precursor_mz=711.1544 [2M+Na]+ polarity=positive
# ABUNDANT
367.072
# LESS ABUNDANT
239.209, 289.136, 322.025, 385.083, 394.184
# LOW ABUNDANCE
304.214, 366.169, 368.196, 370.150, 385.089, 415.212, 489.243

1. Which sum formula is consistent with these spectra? C17H16N2O4S
2. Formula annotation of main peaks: 367.072 C17H16N2NaO4S+
3. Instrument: Bruker timsTOF Pro 2
4. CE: 20/40/60 eV combined
5. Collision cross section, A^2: 256.2
